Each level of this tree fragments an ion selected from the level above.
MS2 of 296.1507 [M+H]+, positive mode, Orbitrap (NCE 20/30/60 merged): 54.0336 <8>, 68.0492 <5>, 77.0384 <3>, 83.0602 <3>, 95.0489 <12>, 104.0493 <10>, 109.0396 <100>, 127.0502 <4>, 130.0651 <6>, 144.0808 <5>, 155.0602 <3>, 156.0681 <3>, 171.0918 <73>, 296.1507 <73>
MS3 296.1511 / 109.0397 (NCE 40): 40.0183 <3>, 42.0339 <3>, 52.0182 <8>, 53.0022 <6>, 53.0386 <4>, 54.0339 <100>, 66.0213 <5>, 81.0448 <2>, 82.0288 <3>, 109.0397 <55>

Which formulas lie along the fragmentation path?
C16H18N5O+, minus C11H13N3 gives C5H5N2O+
Candidate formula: C16H17N5O. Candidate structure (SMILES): Cn1nccc1C(=O)NCCc1cnn(-c2ccccc2)c1.
